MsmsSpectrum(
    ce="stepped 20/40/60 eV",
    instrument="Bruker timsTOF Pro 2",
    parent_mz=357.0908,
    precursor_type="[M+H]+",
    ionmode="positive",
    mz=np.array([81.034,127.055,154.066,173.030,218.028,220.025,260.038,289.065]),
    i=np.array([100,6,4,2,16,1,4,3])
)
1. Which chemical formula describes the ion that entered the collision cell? C18H17N2O4S+
2. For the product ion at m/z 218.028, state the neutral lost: C7H9NO2
3. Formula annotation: C18H16N2O4S
4. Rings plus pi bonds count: 12
5. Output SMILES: c1cc2c3c(cccc3c1)S(=O)(=O)N2CCC(=O)NCc1ccco1
